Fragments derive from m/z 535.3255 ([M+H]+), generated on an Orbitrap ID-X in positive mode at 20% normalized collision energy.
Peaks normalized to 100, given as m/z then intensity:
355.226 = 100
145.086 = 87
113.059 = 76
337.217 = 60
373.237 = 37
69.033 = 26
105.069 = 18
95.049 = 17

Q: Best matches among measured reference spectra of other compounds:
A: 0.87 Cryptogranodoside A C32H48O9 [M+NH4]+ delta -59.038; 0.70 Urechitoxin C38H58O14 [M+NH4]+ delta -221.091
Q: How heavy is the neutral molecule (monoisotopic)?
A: 534.3193
Q: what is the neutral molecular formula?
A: C30H46O8
Q: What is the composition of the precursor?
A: C30H47O8+
Q: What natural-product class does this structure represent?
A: Terpenoids > Steroids
Q: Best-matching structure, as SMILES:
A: COC1CC(OC2CCC3(C)C4CCC5(C)C(C6=CC(=O)OC6)CCC5(O)C4CCC3(O)C2)OC(C)C1O
Q: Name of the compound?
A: Periplocymarin
Q: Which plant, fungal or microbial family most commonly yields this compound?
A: Apocynaceae
